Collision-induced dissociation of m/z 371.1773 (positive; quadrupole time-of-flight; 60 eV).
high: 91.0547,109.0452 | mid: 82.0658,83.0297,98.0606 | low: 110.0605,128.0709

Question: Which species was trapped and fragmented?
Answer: [M+H]+
Question: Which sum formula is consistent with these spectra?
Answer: C21H23FN2O3
Question: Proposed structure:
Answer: O=C(O)C1CCC(C(=O)N(Cc2ccccc2)Cc2ccc(F)cc2)CN1
